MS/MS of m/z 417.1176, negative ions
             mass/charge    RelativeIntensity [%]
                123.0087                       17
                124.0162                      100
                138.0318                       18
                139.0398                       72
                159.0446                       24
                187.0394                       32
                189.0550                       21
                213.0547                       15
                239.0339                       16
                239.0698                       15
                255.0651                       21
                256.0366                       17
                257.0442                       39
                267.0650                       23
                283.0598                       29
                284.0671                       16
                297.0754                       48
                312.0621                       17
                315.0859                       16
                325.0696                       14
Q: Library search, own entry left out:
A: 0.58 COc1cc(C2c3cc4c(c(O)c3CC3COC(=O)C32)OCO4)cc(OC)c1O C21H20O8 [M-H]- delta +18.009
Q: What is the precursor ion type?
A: [M-H]-
Q: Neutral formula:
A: C21H22O9
Q: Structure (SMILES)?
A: COc1cc(C2c3cc4c(c(O)c3CC(CO)C2C(=O)O)OCO4)cc(OC)c1O
Q: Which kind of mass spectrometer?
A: Orbitrap ID-X
Q: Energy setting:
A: 60% (normalized)
